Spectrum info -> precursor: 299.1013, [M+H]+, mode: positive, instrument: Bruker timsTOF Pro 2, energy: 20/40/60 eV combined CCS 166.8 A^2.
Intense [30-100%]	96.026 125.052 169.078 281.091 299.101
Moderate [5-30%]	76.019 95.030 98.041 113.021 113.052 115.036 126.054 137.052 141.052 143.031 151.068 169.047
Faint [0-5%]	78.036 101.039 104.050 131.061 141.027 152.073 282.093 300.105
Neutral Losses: H2O (water) to 281.091
Formula: C14H13F3N2O2
Name: 1-(3,4-difluorophenoxy)-3-[(6-fluoropyridin-2-yl)amino]propan-2-ol
Smiles: OC(CNc1cccc(F)n1)COc1ccc(F)c(F)c1
